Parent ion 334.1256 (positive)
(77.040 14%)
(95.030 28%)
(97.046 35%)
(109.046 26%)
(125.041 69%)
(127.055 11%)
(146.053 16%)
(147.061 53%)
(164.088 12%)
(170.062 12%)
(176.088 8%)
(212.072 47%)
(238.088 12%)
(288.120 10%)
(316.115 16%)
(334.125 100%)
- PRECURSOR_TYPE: [M+H]+
- Formulas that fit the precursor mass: C18H17F2NO3 (+2.0 ppm), C14H16FN7S (+3.4 ppm), C10H25Cl2N5OS (+7.9 ppm); 61 CHNOPSFCl formulas within 10 ppm
- Neutral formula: C18H17F2NO3
- Structure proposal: c1cc(C2CC(O)CN2C(=O)COc2ccccc2F)ccc1F
- Which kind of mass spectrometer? Bruker timsTOF Pro 2
- Energy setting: 20/40/60 eV combined
- CCS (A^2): 173.5
